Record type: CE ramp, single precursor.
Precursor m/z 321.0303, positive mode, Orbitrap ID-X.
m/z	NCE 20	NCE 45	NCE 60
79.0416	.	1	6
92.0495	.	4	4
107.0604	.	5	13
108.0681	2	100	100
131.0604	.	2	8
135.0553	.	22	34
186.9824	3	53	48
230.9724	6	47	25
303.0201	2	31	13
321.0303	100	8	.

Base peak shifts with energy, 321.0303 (C14H11Cl2N4O+) first, then 108.0681 (C6H8N2+) at the top of the ramp.
Adduct: [M+H]+
Fragments: 303.0201 C14H9Cl2N4+, 186.9824 C7H5Cl2N2+, 135.0553 C7H7N2O+, 108.0681 C6H8N2+, 107.0604 C6H7N2+
Formula: C14H10Cl2N4O
Smiles: C(NC(=O)c1cn2cc(Cl)cc(Cl)c2n1)c1ccncc1
